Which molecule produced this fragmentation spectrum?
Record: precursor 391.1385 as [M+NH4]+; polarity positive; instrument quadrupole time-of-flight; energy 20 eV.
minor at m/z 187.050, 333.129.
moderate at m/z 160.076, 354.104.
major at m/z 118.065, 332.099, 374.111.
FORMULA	C19H14F3N3O2
SMILES	CC(=O)N1c2ccccc2CC1c1nc(C(F)(F)c2ccc(F)cc2)no1
